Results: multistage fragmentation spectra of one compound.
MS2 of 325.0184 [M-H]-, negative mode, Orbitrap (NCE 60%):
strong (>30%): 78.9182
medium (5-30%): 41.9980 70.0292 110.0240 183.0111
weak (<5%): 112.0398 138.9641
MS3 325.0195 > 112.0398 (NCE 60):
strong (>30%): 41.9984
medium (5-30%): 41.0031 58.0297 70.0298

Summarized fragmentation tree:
C13H14BrN2O3- -(C8H8BrNO)-> C5H6NO2-
Determine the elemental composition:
C13H15BrN2O3
Annotation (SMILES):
COc1cc(Br)cc(CNC(=O)C2CC2C(N)=O)c1
